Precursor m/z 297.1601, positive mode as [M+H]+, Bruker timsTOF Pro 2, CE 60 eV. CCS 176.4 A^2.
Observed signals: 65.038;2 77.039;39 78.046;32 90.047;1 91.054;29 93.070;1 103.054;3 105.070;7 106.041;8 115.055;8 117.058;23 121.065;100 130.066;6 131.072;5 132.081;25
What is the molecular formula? C18H20N2O2. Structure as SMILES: COc1ccc(CNC(=O)CN2CCc3ccccc32)cc1.
